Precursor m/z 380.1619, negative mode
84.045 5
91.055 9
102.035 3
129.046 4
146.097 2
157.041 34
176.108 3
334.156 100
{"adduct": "[M+HCOO]-", "candidate_formulas": "C14H26ClF4NO (-0.6 ppm), C20H21N3O2 (+1.0 ppm), C13H21N9S (-1.1 ppm), C16H27ClFNO3 (-7.9 ppm); 37 CHNOPSFCl formulas within 10 ppm", "formula": "C20H21N3O2", "smiles": "N#Cc1cccc(CNC(=O)N2CCOC(Cc3ccccc3)C2)c1", "instrument": "Bruker timsTOF Pro 2", "collision_energy": "stepped 20/40/60 eV", "ccs": "195.6"}
